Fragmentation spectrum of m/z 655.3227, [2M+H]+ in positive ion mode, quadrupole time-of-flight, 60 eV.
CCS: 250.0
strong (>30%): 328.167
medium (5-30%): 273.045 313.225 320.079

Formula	C18H21N3O3
Precursor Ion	C36H43N6O6+
